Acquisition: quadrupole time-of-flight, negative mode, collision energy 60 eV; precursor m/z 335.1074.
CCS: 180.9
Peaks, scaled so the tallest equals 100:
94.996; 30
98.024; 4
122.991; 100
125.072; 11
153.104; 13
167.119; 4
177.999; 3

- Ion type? [M-H]-
- what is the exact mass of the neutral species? 336.1144
- Give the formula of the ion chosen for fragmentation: C16H19N2O4S-
- Fragment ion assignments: 167.119 C9H15N2O-, 153.104 C8H13N2O-, 125.072 C6H9N2O-, 122.991 C6H3OS-, 94.996 C5H3S-
- What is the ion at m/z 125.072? C6H9N2O-
- What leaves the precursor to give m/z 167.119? C7H4O3S
- Determine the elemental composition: C16H20N2O4S
- Determine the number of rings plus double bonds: 8
- Functional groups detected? carboxylic acid, amide, lactam, piperidine, thiophene
- Structure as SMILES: O=C(O)C1CC(=O)N(C2CCN(C(=O)Cc3ccsc3)CC2)C1
